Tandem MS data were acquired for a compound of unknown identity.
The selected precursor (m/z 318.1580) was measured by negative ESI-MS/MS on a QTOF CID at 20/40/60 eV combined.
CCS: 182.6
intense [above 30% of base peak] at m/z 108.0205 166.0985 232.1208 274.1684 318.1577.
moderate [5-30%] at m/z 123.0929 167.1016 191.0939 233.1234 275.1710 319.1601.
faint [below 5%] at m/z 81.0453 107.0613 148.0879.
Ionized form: [M-H]-
Proposed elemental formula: C15H21N5O3
Report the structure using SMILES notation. CC(C)(C)c1cc(C(=O)Nc2ccn(C(C)(C)C(=O)O)n2)[nH]n1
